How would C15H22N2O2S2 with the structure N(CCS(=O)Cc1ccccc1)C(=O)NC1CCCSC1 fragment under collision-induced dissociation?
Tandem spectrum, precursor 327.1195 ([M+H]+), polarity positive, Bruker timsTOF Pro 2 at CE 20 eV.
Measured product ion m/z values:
Dominant, 30-100% | 184.080
Intermediate, 5-30% | 91.055, 101.043, 167.053, 187.091
Minor, 0-5% | 108.081, 118.069, 210.059, 327.121
